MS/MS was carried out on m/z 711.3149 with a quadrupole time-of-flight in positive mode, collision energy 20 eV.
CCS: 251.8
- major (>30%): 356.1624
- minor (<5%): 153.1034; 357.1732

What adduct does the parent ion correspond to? [2M+H]+
Deduce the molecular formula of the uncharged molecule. C19H21N3O4
State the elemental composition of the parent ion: C38H43N6O8+
Fragmentation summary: 356.1624 C19H22N3O4+
Can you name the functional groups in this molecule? amide; lactam; benzene ring; pyridine
Top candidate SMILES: Cc1cc(C)c(CNC(=O)CN2C(=O)C(C)Oc3ccccc32)c(=O)[nH]1
